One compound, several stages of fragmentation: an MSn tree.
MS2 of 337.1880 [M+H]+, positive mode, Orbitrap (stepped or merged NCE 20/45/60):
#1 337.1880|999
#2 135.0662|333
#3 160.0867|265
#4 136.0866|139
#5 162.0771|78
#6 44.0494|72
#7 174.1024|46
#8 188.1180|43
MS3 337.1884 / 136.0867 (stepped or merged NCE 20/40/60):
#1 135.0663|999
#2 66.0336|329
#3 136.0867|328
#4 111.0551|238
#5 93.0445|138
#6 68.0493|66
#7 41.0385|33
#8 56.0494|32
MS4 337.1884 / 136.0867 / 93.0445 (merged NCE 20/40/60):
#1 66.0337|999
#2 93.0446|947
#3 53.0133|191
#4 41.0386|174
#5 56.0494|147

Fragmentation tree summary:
C17H21N8+, minus C10H11N5 gives C7H10N3+, minus C2H5N gives C5H5N2+
Top-ranked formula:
C17H20N8
Predicted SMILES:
c1c(C)nc2ncnn2c1N1CC2CN(c3nccc(C)n3)CC2C1
